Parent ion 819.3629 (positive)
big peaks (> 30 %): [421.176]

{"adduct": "[2M+Na]+", "formula": "C20H23FN6O2", "instrument": "Bruker timsTOF Pro 2", "collision_energy": "40 eV", "ccs": "278.3"}
